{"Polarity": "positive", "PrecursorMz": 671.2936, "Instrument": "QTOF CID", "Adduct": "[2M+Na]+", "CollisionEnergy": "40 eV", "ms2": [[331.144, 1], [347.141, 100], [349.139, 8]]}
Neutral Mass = 324.1508
Formula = C16H24N2O3S
